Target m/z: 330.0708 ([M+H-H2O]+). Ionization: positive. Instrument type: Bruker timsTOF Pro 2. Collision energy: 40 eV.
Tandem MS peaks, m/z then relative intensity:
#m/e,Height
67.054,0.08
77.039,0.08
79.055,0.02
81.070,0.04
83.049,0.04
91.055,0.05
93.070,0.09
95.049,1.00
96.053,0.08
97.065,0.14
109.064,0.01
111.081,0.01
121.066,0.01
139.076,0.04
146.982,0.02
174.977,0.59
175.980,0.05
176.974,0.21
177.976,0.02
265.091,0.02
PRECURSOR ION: C15H15ClF2NO3+
FORMULA: C15H16ClF2NO4
RDBE: 7
SMILES: O=C(NCC(C(=O)O)C1CCOCC1)c1ccc(F)c(Cl)c1F
